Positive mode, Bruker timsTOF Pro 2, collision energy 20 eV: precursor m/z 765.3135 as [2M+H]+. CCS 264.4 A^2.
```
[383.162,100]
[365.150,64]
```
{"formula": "C21H22N2O5", "precursor_ion": "C42H45N4O10+", "fragments": "383.162 C21H23N2O5+; 365.150 C21H21N2O4+", "smiles": "COc1ccc(CNC(=O)C2CCN(c3ccc(C)cc3)C2=O)cc1C(=O)O", "name": "2-methoxy-5-({[1-(4-methylphenyl)-2-oxopyrrolidin-3-yl]formamido}methyl)benzoic acid"}
